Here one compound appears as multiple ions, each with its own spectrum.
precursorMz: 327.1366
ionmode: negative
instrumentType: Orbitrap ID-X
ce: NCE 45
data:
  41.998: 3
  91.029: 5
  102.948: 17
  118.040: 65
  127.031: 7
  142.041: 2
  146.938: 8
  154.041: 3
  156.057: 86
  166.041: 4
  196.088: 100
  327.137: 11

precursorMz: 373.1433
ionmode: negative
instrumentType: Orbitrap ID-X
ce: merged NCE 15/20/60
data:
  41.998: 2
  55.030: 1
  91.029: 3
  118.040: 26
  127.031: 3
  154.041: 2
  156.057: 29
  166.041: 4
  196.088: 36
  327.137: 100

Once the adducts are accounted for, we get 328.1439 from 327.1366 as [M-H]-, 328.1451 from 373.1433 as [M+HCOO]-.
So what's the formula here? C16H17FN6O. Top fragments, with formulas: from the [M-H]- precursor, 166.041 C10H4N3-, 156.057 C9H6N3-, 127.031 C8H3N2-. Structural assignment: Cc1nc(N(C)CC2CN(c3ccc(C#N)cn3)C2)[nH]c(=O)c1F.
